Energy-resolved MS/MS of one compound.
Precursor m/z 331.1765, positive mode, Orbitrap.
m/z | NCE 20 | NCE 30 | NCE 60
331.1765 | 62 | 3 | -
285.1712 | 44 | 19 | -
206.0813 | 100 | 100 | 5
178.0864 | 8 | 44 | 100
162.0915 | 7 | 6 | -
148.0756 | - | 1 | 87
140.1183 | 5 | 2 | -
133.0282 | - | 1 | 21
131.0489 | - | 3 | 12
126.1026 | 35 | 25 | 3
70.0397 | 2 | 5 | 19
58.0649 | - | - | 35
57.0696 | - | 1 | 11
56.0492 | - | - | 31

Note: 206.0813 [C11H12NO3+] is the top peak at low CE, replaced by 178.0864 [C10H12NO2+] once the energy is high.
adduct	[M+H]+
formula	C17H22N4O3
smiles	c1ccc2c(c1)OCCN(Cc1ncnn1CC(C)C)C2C(=O)O
